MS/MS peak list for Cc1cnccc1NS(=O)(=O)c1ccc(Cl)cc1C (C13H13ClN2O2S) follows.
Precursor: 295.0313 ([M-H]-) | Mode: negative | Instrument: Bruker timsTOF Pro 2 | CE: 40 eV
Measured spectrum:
up to 5%: 124.0089 [C7H5Cl-], 141.9644 [C6H3ClS-], 158.9679 [C6H4ClOS-]
5 to 30%: 141.0113, 142.9729 [C6H4ClS-], 231.0701, 295.0311 [C13H12ClN2O2S-]
over 30%: 106.0531 [C6H6N2-], 107.0611 [C6H7N2-], 125.0167 [C7H6Cl-], 170.9676 [C7H4ClOS-], 188.9783 [C7H6ClO2S-]
CCS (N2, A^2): 162.5
